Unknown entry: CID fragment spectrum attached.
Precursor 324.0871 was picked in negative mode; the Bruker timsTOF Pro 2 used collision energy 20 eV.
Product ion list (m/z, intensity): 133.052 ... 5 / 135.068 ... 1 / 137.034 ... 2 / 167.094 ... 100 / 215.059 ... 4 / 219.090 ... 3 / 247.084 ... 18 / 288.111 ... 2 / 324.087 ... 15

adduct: [M-H]-
neutral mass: 325.0942
precursor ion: C13H15ClN5O3-
fragments: 215.059 C9H12ClN2O2-, 167.094 C7H11N4O-, 133.052 C6H5N4-
formula: C13H16ClN5O3
rdbe: 8
groups: amide, methoxy, pyrrolidine, aryl chloride
smiles: COC1CC(c2ncn[nH]2)N(C(=O)Cc2c(C)noc2Cl)C1
